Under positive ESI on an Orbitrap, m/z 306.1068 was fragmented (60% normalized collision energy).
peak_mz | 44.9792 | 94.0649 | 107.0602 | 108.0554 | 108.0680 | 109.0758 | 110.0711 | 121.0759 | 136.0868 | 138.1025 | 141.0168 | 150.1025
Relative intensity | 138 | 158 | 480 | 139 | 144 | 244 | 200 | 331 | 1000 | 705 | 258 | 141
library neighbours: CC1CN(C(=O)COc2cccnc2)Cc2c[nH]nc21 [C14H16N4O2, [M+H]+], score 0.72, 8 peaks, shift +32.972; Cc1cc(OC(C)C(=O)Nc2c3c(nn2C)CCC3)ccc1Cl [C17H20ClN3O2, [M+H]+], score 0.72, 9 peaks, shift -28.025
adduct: [M+H]+
neutral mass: 305.0998
candidate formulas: C15H16FN3OS (-0.9 ppm), C7H20FN5O3S2 (+1.2 ppm), C9H19Cl2F2N5 (+3.2 ppm); 21 CHNOPSFCl formulas within 5 ppm
formula: C15H16FN3OS
smiles: Cn1nc2c(c1NC(=O)CSc1ccc(F)cc1)CCC2
